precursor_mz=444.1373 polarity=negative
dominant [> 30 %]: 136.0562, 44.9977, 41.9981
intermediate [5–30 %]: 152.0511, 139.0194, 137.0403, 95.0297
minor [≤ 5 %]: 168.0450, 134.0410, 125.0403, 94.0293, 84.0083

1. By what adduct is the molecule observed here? [M+HCOO]-
2. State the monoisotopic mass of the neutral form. 399.1394
3. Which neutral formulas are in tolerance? C13H23F2N5O5S (+0.8 ppm), C21H19F2N3O3 (-0.9 ppm), C10H22ClF4N7O3 (-4.5 ppm); 66 CHNOPSFCl formulas within 5 ppm
4. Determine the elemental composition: C21H19F2N3O3
5. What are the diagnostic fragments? 41.9981 = cyanate
6. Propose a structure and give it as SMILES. O=C(NCc1ccc(Oc2cccnc2)c(F)c1)NCC(O)c1ccc(F)cc1
7. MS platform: Orbitrap ID-X
8. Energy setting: NCE 60
